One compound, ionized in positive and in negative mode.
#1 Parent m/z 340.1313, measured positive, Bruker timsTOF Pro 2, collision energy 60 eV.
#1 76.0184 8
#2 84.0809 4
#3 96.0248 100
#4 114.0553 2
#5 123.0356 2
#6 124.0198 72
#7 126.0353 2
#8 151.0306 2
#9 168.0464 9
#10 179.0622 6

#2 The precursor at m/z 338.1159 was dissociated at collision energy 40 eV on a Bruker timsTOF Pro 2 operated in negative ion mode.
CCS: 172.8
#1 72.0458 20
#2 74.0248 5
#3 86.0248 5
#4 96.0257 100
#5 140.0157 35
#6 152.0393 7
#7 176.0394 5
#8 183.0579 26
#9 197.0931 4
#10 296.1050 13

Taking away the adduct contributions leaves 339.1240 from 340.1313 as [M+H]+; 339.1232 from 338.1159 as [M-H]-.
Question: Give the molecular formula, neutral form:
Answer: C15H18FN3O5
Question: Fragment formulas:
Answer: from the [M-H]- precursor, 296.1050 C13H15FN3O4-, 183.0579 C8H8FN2O2-, 152.0393 C7H5FN2O-, 96.0257 C5H3FN-, 72.0458 C3H6NO-
Question: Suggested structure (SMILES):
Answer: C(C(=O)O)N(CC1CN(C(=O)c2cncc(F)c2)CCO1)C(C)=O
